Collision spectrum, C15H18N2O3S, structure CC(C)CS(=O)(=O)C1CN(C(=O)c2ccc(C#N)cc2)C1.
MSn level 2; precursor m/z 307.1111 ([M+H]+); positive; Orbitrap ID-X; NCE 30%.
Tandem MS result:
MAJOR (over 30%): 130.0282 [C8H4NO+] | MODERATE (5 to 30%): 123.0548,150.0909,201.0655 | MINOR (up to 5%): 307.1106 [C15H19N2O3S+]
